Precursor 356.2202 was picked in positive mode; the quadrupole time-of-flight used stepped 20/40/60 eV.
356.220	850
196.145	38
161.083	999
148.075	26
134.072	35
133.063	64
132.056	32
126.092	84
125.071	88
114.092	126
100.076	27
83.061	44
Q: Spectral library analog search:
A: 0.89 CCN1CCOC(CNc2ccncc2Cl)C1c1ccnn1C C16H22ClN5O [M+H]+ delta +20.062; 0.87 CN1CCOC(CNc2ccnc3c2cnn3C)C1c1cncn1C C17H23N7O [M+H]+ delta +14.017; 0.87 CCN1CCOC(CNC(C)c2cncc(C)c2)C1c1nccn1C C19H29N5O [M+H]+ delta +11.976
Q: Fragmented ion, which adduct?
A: [M+H]+
Q: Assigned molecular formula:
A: C18H25N7O
Q: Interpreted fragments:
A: 161.083 C8H9N4+, 125.071 C6H9N2O+, 114.092 C6H12NO+
Q: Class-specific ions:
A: 100.076 = methylene-morpholinium
Q: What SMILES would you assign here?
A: CCN1CCOC(CNc2ccnc3c2cnn3C)C1c1ccnn1C
